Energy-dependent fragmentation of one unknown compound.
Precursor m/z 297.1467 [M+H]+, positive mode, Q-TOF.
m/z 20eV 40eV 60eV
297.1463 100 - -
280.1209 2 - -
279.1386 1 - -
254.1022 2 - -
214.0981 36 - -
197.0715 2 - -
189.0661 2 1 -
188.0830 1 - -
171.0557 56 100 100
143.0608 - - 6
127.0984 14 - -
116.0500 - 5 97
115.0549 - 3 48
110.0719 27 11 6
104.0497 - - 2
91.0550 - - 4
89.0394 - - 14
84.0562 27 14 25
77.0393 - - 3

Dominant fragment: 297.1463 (C15H17N6O+) at low energy, 171.0557 (C10H7N2O+) at high energy.
FORMULA: C15H16N6O
SMILES: CC(NC(=O)c1cc(-c2ccccc2)[nH]n1)c1nncn1C
